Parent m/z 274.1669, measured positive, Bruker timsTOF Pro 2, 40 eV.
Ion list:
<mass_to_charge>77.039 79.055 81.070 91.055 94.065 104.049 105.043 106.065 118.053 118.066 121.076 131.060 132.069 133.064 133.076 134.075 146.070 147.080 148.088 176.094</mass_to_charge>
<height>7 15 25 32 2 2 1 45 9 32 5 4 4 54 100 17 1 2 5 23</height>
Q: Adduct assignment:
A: [M+H]+
Q: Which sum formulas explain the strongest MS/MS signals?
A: 176.094 C8H10N5+; 91.055 C7H7+; 81.070 C6H9+; 79.055 C6H7+; 77.039 C6H5+
Q: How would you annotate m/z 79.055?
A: C6H7+
Q: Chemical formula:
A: C14H19N5O
Q: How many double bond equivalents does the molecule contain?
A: 8
Q: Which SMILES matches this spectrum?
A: Cc1ccc(-n2nnnc2NC2CCC(O)CC2)cc1
Q: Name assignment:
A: 4-{[1-(4-methylphenyl)-1H-1,2,3,4-tetrazol-5-yl]amino}cyclohexan-1-ol
